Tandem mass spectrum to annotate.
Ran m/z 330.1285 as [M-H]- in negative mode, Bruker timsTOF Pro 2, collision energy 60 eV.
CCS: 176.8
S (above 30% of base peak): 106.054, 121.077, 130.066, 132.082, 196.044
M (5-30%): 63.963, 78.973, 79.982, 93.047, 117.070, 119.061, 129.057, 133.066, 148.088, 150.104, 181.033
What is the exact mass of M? 331.1354. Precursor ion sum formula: C17H20N3O2S-. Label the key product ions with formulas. 196.044 C9H10NO2S-; 121.077 C7H9N2-; 106.054 C6H6N2-. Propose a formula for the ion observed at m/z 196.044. C9H10NO2S-. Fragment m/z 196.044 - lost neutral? C8H10N2. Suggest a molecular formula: C17H21N3O2S. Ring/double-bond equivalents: 9. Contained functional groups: sulfonamide; benzene ring; piperidine; imidazole. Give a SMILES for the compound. O=S(=O)(c1ccc2c(c1)CCC2)N1CCC(c2ncc[nH]2)CC1.
